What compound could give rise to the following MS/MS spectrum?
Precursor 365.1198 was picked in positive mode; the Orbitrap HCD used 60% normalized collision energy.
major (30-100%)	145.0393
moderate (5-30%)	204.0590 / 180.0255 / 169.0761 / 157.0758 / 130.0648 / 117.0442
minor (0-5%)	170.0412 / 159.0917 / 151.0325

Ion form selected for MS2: [M+H]+
Elemental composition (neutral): C20H14F2N4O
Compound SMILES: O=C(c1cc2c(F)ccc(F)c2[nH]1)N1Cc2cnn(-c3ccccc3)c2C1
